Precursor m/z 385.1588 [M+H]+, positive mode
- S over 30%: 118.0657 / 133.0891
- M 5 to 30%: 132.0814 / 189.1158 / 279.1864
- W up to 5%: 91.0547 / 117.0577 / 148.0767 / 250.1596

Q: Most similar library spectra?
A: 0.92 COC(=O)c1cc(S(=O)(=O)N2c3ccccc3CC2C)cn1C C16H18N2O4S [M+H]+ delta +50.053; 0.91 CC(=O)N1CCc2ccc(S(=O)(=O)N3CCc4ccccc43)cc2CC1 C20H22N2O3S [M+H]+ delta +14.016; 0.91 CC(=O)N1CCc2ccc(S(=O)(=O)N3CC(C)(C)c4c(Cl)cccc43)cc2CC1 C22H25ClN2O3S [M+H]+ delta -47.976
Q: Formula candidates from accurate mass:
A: C21H21F5O (+0.7 ppm), C11H25N6O7P (-1.8 ppm), C21H24N2O3S (+2.0 ppm), C16H24F4N2O2S (+5.4 ppm); 112 CHNOPSFCl formulas within 10 ppm
Q: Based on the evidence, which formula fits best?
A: C21H24N2O3S
Q: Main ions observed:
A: 189.1158 C12H15NO+; 133.0891 C9H11N+; 132.0814 C9H10N+; 118.0657 C8H8N+; 91.0547 C7H7+
Q: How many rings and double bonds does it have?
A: 11
Q: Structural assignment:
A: CC(=O)N1CCc2ccc(S(=O)(=O)N3c4ccccc4CC3C)cc2CC1
Q: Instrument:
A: Bruker timsTOF Pro 2
Q: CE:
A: 40 eV
Q: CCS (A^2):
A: 179.8
